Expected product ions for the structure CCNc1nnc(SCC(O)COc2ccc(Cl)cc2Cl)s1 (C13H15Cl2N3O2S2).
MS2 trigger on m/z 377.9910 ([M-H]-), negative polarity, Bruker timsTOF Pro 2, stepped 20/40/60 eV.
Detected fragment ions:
 Product m/z  intensity %
=========================
     124.980            6
     158.993           25
     160.957          100
     377.992            7
Ion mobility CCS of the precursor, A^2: 180.6
